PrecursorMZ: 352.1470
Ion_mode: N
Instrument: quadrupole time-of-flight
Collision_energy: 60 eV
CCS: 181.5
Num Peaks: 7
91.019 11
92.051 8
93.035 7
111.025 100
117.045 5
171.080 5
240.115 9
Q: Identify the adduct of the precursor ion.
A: [M-H]-
Q: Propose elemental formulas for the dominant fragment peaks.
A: 111.025 C6H4FO-, 93.035 C6H5O-, 91.019 C6H3O-
Q: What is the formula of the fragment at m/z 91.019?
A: C6H3O-
Q: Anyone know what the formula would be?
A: C20H20FN3O2
Q: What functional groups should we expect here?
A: amide, benzene ring, pyrazole, aryl fluoride
Q: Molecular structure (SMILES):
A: Cc1cnn(-c2ccccc2)c1NC(=O)C(C)(C)Oc1ccc(F)cc1
